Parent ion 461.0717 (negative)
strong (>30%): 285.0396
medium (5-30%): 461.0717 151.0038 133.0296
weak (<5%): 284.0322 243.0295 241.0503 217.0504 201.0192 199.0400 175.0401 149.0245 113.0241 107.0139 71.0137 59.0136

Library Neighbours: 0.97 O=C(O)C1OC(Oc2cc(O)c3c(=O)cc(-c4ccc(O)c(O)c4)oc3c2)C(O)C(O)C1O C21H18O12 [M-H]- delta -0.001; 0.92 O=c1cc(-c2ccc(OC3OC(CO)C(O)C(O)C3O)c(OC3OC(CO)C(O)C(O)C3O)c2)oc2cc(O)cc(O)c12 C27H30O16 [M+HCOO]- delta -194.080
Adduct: [M-H]-
Neutral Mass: 462.0798
Candidate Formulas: C13H19ClF3N6O5P (-1.2 ppm), C21H18O12 (-1.8 ppm), C16H20FN4O7PS (+3.3 ppm), C14H24Cl2F4N2O4S (+4.3 ppm); 218 CHNOPSFCl formulas within 5 ppm
Formula: C21H18O12
Fragments: 285.0396 C15H9O6-, 175.0401 C10H7O3-, 151.0038 C7H3O4-, 133.0296 C8H5O2-
Np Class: Shikimates and Phenylpropanoids > Flavonoids > Flavones
Name: Luteolin 3'-o-glucuronide
Smiles: OC(=O)C1OC(Oc2cc(-c3cc(=O)c4c(O)cc(O)cc4o3)ccc2O)C(O)C(O)C1O
Main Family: Lamiaceae
Instrument: Orbitrap ID-X
Collision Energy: merged NCE 20/30/60
